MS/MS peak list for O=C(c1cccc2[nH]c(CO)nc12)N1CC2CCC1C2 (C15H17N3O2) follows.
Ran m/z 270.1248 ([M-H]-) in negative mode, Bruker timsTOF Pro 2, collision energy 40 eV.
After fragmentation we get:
m/z,relative abundance,Annotation
270.1226,8,C15H16N3O2-
240.1137,100,C14H14N3O-
238.0983,2,C14H12N3O-
210.0668,4,C12H8N3O-
160.0513,2,C8H6N3O-
117.0461,35,C7H5N2-
116.0384,11,C7H4N2-
Collision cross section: 175.5
